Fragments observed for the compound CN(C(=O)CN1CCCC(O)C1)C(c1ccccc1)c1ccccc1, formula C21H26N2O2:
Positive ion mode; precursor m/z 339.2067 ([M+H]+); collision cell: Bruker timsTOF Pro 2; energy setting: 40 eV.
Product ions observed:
114.0920 9
152.0628 10
165.0707 11
167.0863 100
